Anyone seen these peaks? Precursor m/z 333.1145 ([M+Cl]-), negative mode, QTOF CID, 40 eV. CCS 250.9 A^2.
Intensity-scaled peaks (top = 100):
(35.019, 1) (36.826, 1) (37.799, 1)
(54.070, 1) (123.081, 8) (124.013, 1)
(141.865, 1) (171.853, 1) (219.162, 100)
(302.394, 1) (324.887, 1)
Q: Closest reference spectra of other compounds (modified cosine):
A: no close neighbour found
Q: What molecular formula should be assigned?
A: C13H22N4O2S
Q: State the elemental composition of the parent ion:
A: C13H22ClN4O2S-
Q: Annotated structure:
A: CC(C)c1n[nH]c(C2CN(S(C)(=O)=O)CC2C2CC2)n1
